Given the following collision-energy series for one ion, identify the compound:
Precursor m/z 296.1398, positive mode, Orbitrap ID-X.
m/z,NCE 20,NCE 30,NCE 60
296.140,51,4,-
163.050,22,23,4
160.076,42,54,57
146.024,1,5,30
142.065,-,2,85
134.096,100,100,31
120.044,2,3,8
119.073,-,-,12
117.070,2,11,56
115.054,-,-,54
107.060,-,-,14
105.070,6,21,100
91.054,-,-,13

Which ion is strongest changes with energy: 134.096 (C9H12N+) at the low end, 105.070 (C8H9+) at the high end.
Adduct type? [M+H]+. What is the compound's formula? C17H17N3O2. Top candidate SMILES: NC(=O)c1ccc(NC(=O)N2CCc3ccccc3C2)cc1.
